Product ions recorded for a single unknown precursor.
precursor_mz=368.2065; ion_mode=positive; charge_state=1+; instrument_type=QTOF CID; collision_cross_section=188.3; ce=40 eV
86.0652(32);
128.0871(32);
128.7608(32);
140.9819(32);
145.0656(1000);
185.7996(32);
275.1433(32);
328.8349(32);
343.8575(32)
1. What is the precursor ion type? [M+H]+
2. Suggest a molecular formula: C20H25N5O2
3. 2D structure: CN(Cc1cc(=O)[nH]c(N)n1)C1CCN(C(=O)c2ccc3c(c2)CCC3)C1
